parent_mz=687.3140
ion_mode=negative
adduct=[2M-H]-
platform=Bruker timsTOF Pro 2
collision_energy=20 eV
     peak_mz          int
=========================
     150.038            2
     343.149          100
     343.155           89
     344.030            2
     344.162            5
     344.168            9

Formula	C16H20N6O3
Precursor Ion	C32H39N12O6-
